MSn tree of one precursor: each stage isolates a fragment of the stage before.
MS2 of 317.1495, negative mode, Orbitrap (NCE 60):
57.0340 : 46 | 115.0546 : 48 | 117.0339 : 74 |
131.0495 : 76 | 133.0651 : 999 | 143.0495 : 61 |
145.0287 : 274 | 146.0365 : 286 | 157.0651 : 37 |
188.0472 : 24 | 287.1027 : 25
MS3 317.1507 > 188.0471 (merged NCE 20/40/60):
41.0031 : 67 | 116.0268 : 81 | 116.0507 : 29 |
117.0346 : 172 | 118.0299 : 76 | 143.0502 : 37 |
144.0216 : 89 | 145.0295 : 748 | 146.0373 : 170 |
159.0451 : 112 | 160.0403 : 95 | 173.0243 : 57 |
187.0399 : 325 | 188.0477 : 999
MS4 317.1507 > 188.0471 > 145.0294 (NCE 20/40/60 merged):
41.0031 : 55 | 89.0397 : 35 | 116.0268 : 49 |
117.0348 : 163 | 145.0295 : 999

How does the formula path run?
C17H21N2O4- -(C6H13N2O)-> C11H8O3- -(C2H3O)-> C9H5O2-
ADDUCT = [M-H]-
FORMULA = C17H22N2O4
SMILES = COc1ccccc1C1C(C(C)=O)=C(O)C(=O)N1CCN(C)C
